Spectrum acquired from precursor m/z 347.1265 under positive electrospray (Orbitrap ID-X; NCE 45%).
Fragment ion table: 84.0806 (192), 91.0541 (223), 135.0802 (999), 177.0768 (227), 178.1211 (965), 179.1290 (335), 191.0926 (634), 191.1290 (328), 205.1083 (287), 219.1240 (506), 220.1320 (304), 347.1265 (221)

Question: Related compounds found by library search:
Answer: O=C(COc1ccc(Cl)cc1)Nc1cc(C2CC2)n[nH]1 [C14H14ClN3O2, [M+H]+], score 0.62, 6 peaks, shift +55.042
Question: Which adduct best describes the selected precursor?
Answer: [M+H]+
Question: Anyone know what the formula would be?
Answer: C17H19ClN4O2
Question: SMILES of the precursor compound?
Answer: O=C(COc1ccc(Cl)cc1)Nc1cc(N2CCCCC2)ncn1
